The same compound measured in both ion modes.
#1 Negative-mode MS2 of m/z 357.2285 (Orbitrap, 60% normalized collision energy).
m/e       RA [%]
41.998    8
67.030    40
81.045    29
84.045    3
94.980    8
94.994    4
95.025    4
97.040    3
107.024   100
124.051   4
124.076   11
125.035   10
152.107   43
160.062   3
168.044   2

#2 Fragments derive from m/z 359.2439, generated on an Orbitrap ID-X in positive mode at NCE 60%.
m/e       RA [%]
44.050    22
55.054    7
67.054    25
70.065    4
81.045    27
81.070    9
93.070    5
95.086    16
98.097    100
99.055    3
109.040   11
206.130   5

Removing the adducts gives 358.2358 from 357.2285 as [M-H]-, 358.2366 from 359.2439 as [M+H]+.
Which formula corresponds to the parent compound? C20H30N4O2. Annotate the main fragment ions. from the [M-H]- precursor, 152.107 C9H14NO-; 124.076 C7H10NO-; 107.024 C5H3N2O-; 81.045 C4H5N2-; 67.030 C3H3N2-. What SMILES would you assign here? CN(C(=O)C1CC2(CCC2)C1)C1CCCN(C(=O)Cc2ccn[nH]2)CC1.
